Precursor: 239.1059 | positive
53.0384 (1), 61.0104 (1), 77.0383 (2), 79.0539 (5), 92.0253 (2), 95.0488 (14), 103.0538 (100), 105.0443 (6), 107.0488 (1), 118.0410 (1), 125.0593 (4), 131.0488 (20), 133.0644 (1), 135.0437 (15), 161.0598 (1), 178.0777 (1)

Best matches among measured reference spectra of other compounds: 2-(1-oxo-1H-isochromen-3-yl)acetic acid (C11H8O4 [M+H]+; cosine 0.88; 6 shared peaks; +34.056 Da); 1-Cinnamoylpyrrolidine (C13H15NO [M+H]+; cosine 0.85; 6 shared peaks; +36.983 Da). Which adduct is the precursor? [M+H]+. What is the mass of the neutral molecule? 238.0994. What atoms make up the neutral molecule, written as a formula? C16H14O2. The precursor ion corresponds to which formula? C16H15O2+. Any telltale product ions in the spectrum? 135.0437 = methylenedioxybenzyl or methoxybenzoyl; 77.0383 = phenyl. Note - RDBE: 10. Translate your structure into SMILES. COc1ccc(C(=O)C=Cc2ccccc2)cc1. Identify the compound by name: 4'-Methoxychalcone. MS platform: Orbitrap ID-X. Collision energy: NCE 60.
